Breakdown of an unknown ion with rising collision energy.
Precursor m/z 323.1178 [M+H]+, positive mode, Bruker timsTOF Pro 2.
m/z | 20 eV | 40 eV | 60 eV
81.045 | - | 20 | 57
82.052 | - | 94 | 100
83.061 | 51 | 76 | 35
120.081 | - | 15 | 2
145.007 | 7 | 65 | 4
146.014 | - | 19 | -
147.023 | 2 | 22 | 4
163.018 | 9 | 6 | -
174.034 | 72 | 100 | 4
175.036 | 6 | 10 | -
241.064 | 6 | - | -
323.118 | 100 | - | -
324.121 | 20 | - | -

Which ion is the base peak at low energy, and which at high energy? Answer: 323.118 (C14H19N4O3S+) and 82.052 (C4H6N2+), respectively.
Formula: C14H18N4O3S
Smiles: CCc1ccc(NC(=O)CNS(=O)(=O)c2cn(C)cn2)cc1
